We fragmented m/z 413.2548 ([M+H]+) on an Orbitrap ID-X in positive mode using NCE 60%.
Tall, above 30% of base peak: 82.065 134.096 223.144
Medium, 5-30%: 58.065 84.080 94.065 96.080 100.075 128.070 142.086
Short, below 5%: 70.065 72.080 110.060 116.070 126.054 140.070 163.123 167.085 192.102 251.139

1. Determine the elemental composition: C23H32N4O3
2. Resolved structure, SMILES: CN1CC2(CC3CCC(C2)N3CC(=O)N2CCN(c3ccccc3)CC2)OCC1=O
